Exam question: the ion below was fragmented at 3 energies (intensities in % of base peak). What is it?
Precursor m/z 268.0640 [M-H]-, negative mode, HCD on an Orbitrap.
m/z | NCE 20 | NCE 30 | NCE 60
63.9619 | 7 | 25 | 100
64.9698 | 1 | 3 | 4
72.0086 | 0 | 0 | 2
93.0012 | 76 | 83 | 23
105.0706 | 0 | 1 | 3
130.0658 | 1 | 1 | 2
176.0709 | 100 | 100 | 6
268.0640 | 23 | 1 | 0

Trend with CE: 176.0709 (C10H10NO2-) dominant early, 63.9619 (O2S-) dominant late.
FRAGMENTS	176.0709 C10H10NO2-; 93.0012 C2H5O2S-; 63.9619 O2S-
FORMULA	C12H15NO4S
NAME	2-(ethanesulfonyl)-1,2,3,4-tetrahydroisoquinoline-3-carboxylic acid
SMILES	CCS(=O)(=O)N1Cc2ccccc2CC1C(=O)O
